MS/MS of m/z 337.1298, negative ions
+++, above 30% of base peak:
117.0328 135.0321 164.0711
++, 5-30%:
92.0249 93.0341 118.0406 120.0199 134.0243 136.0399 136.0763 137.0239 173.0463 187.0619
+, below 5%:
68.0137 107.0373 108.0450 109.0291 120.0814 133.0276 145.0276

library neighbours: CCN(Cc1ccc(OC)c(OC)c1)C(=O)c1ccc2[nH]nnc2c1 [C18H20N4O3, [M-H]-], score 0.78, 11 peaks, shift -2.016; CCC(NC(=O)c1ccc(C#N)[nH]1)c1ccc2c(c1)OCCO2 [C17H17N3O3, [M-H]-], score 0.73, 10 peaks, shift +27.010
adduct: [M-H]-
candidate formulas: C10H19F5N4O3 (-1.9 ppm), C18H18N4O3 (-2.4 ppm), C18H21ClF2N2 (+2.8 ppm), C11H23N4O6P (+4.6 ppm); 29 CHNOPSFCl formulas within 5 ppm
formula: C18H18N4O3
precursor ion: C18H17N4O3-
groups: amide; benzene ring; pyridine; imidazole
smiles: CCN(Cc1ccc2c(c1)OCCO2)C(=O)c1cnc2nc[nH]c2c1
instrument: Orbitrap ID-X
collision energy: 60% (normalized)
